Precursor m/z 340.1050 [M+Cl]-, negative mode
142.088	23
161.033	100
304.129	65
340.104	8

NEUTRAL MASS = 305.1351
FORMULA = C13H18F3N3O2
FRAGMENTS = 304.129 C13H17F3N3O2-; 161.033 C6H4F3N2-; 142.088 C7H12NO2-
SMILES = CC(C)(C)C(CO)NC(=O)Nc1ccc(C(F)(F)F)nc1
NAME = 3-[(2S)-1-hydroxy-3,3-dimethylbutan-2-yl]-1-[6-(trifluoromethyl)pyridin-3-yl]urea
INSTRUMENT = Bruker timsTOF Pro 2
COLLISION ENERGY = 20 eV
CCS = 175.3
